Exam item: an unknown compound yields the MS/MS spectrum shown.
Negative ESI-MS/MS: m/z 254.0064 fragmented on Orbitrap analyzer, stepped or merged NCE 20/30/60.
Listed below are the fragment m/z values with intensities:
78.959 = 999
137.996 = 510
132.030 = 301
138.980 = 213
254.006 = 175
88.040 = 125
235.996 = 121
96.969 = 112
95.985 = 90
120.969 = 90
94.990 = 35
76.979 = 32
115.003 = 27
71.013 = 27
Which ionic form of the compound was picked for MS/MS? [M-H]-
Best-fit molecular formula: C6H10NO8P
Top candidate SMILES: O=C(O)CC(NC(=O)CP(=O)(O)O)C(=O)O
Best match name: Sparfosic acid
